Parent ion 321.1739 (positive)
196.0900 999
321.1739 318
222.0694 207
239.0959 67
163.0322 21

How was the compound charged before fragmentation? [M+H]+. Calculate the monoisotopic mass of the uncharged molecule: 320.1671. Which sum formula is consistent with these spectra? C16H24N4OS. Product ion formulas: 239.0959 C10H15N4OS+; 222.0694 C10H12N3OS+; 196.0900 C9H14N3S+. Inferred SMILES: O=C(NC1CCCCC1)N1CC2CN(c3nccs3)CC2C1. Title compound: N-cyclohexyl-5-(1,3-thiazol-2-yl)-octahydropyrrolo[3,4-c]pyrrole-2-carboxamide. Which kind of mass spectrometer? Orbitrap ID-X. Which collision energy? 30% (normalized).
